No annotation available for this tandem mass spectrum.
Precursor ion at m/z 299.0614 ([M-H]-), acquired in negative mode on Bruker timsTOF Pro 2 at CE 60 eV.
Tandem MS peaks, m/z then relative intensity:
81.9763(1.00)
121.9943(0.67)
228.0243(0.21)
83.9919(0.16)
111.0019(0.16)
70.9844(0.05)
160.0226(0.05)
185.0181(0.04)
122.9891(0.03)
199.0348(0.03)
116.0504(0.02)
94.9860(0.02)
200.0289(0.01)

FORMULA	C14H12N4O2S
GROUPS	amide, benzene ring, pyrimidine
NAME	N-methyl-2-{7-oxo-3-phenyl-6H,7H-[1,2]thiazolo[4,5-d]pyrimidin-6-yl}acetamide
SMILES	CNC(=O)Cn1cnc2c(-c3ccccc3)nsc2c1=O
